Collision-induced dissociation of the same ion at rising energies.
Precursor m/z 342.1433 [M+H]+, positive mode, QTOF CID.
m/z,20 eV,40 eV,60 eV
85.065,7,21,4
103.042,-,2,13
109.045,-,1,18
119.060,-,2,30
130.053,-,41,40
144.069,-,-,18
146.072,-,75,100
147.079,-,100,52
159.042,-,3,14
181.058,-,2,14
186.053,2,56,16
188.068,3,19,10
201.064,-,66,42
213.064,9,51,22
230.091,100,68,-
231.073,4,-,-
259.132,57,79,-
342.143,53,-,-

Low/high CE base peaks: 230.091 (C10H11F3N3+) / 146.072 (C8H8N3+).
Give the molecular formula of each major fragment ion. 230.091 C10H11F3N3+, 188.068 C9H9F3N+, 186.053 C9H7F3N+, 159.042 C8H6F3+, 146.072 C8H8N3+, 130.053 C8H6N2+, 119.060 C7H7N2+, 103.042 C7H5N+. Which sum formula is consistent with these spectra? C16H18F3N3O2. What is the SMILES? FC(F)(F)Cc1ccc(NCc2noc(C3CCOCC3)n2)cc1.
